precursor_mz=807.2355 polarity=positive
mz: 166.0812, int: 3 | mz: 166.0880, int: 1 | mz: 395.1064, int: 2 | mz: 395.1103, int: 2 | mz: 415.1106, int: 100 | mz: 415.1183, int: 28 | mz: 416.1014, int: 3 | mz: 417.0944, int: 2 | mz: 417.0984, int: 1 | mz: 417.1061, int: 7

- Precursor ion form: [2M+Na]+
- Monoisotopic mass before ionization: 392.1217
- what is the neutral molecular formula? C16H22F2N2O5S
- Which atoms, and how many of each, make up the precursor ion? C32H44F4N4NaO10S2+
- Structural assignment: COC(=O)C1CCN(S(=O)(=O)NC(C)c2ccc(OC(F)F)cc2)CC1
- MS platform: Bruker timsTOF Pro 2
- Energy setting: 40 eV
- Collision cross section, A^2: 264.0
